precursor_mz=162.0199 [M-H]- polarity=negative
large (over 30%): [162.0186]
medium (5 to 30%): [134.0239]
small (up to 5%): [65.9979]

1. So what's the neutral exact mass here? 163.0269
2. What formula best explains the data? C8H5NO3
3. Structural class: Indoles and derivatives
4. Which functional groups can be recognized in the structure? lactam, ketone, phenol, benzene ring
5. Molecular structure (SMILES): O=C1Nc2cc(O)ccc2C1=O
6. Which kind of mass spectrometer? Orbitrap ID-X
7. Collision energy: 20% (normalized)
